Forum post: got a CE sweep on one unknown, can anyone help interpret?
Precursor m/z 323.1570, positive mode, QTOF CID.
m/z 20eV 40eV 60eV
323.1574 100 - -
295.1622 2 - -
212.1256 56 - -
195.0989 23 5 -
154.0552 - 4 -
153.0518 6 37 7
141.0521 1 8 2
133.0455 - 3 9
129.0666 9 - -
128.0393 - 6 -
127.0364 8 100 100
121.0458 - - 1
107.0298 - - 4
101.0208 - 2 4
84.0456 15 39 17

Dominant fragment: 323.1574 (C17H21F2N2O2+) at low energy, 127.0364 (C7H5F2+) at high energy.
{"adduct": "[M+H]+", "fragments": "212.1256 C12H16F2N+; 195.0989 C12H13F2+; 153.0518 C9H7F2+; 127.0364 C7H5F2+; 84.0456 C4H6NO+", "formula": "C17H20F2N2O2", "smiles": "O=C1CCC(C(=O)NCC2(c3c(F)cccc3F)CCCC2)N1"}
